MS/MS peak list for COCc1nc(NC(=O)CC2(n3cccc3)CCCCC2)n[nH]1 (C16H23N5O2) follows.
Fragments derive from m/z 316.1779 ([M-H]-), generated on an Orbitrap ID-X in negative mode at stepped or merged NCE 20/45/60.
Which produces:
x <- c(66.0343, 83.0356, 97.0512, 113.0461, 127.0617, 153.0409, 249.1346, 316.1769)
abundance <- c(63, 10, 4, 4, 81, 4, 31, 100)
ann <- c("C4H4N-", "C2H3N4-", "C3H5N4-", "C3H5N4O-", "C4H7N4O-", "C5H5N4O2-", "C12H17N4O2-", "C16H22N5O2-")
